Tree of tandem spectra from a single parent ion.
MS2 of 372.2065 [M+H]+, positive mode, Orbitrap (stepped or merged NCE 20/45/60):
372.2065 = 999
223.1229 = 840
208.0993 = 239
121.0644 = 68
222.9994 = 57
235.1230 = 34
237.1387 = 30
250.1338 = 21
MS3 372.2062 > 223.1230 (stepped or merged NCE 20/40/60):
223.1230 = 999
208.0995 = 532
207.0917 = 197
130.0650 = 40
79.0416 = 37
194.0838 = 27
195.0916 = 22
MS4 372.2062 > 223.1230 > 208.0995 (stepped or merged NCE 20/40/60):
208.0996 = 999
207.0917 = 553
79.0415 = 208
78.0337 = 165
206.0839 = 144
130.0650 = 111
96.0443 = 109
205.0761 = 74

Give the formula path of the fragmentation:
C24H26N3O+ -(C9H11NO)-> C15H15N2+ -(CH3)-> C14H12N2+
Formula: C24H25N3O
Smiles: CCc1ccc(-c2nc3ccccn3c2CNCc2ccc(OC)cc2)cc1
Name: {[2-(4-ETHYLPHENYL)IMIDAZO[1,2-A]PYRIDIN-3-YL]METHYL}[(4-METHOXYPHENYL)METHYL]AMINE
